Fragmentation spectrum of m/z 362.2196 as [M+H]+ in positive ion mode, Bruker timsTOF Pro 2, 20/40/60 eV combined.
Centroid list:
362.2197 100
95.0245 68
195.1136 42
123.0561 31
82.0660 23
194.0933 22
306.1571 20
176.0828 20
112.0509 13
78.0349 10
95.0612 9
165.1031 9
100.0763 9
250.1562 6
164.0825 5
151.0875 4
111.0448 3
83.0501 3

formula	C18H27N5O3
groups	amide, pyrazole
smiles	n1(CC(C)C)nccc1C(=O)NC1(c2nc(C(C)C)no2)CCOCC1
